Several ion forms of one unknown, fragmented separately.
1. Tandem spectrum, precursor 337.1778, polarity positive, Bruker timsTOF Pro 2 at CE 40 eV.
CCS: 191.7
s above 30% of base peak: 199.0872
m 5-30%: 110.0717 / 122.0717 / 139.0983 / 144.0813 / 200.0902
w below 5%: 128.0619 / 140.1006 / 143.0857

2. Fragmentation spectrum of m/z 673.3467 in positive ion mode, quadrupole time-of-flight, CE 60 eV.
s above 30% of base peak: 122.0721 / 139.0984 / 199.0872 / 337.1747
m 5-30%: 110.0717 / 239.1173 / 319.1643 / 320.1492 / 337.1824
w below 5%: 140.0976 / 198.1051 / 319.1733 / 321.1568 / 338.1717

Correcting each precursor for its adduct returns 336.1705 from 337.1778 as [M+H]+, 336.1697 from 673.3467 as [2M+H]+.
1. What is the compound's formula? C18H20N6O
2. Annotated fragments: from the [2M+H]+ precursor, 337.1747 C18H21N6O+; 199.0872 C12H11N2O+; 139.0984 C6H11N4+; 122.0721 C6H8N3+; 110.0717 C5H8N3+
3. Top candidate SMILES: Cc1ccc(-c2cc(C(=O)NCc3nncn3C3CC3)n[nH]2)c(C)c1
